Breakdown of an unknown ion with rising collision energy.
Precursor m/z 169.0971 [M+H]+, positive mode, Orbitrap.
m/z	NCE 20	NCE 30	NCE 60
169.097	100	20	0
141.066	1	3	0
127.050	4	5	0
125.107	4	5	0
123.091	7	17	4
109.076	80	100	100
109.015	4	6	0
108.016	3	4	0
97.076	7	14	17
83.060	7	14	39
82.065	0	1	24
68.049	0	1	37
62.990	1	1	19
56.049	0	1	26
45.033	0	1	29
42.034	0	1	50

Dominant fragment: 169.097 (C8H13N2O2+) at low energy, 109.076 (C6H9N2+) at high energy.
What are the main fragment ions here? 123.091 C7H11N2+; 109.076 C6H9N2+; 97.076 C5H9N2+; 83.060 C4H7N2+; 45.033 C2H5O+
Q: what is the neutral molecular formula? C8H12N2O2
Annotated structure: CC(CC(=O)O)c1cnn(C)c1
Which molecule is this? 3-(1-methyl-1H-pyrazol-4-yl)butanoic acid
